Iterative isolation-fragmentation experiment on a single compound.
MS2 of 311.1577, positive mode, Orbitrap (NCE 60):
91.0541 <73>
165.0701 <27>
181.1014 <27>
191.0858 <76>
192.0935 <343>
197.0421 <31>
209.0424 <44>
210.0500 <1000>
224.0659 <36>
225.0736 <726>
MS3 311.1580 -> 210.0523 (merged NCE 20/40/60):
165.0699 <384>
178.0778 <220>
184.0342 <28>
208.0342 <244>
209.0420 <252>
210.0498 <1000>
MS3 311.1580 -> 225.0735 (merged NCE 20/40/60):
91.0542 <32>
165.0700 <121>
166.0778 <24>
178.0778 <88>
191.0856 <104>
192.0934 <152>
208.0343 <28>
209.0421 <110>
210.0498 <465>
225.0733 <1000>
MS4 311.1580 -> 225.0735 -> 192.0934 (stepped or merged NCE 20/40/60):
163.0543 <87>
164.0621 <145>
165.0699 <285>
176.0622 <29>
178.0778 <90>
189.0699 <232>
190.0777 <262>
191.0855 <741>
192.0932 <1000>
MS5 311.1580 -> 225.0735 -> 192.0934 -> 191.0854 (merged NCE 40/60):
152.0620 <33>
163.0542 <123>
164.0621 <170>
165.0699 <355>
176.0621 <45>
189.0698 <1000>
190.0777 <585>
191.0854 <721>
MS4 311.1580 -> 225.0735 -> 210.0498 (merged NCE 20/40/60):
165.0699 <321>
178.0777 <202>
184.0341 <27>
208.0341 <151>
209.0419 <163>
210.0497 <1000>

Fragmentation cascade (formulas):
C19H23N2S+ -(C4H10N2)-> C15H13S+ -(HS)-> C15H12+ -(H)-> C15H11+
C19H23N2S+ -(C4H10N2)-> C15H13S+ -(CH3)-> C14H10S+
1. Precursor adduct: [M+H]+
2. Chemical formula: C19H22N2S
3. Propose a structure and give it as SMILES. c1cc(C)c2c(c1)C(N1CCNCC1)Cc1ccccc1S2
